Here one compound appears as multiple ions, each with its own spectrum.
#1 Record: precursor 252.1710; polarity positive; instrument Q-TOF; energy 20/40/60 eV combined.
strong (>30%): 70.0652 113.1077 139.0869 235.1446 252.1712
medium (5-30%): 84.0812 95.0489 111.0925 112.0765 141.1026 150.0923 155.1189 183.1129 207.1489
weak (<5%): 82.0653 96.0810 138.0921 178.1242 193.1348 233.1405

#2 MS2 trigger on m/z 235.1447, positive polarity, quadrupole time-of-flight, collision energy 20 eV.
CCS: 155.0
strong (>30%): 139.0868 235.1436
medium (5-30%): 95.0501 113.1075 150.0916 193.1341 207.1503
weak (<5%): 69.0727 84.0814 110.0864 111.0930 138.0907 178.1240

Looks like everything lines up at 251.1637 from 252.1710 as [M+H]+; 251.1640 from 235.1447 as [M+H-NH3]+ neutral.
{"formula": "C13H21N3O2", "fragments": "from the [M+H-NH3]+ precursor, 207.1503 C12H19N2O+; 193.1341 C11H17N2O+; 139.0868 C7H11N2O+; 113.1075 C6H13N2+; 95.0501 C6H7O+", "smiles": "N1(C2CC2)CCN(C(=O)CC2(N)CCC2)CC1=O", "name": "4-[2-(1-aminocyclobutyl)acetyl]-1-cyclopropylpiperazin-2-one"}
